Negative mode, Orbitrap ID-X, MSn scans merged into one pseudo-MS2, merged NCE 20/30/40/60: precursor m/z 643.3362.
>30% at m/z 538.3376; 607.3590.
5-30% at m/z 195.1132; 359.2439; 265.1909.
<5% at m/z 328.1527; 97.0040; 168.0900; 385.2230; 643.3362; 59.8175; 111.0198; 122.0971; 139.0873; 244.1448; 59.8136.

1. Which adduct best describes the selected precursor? [M+Cl]-
2. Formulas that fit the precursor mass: C22H54Cl2N10O5 (+2.0 ppm), C33H48N6O5 (-3.0 ppm), C28H56N4O6S2 (+4.4 ppm), C24H52F3N6O6P (+4.9 ppm); 147 CHNOPSFCl formulas within 5 ppm
3. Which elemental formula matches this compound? C33H48N6O5
4. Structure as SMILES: CCC(C)C(NC(=O)C(CC1CCCCC1)NC(=O)c1ccno1)C(=O)NCc1cccc(C(=O)N2CCC(CN)CC2)c1
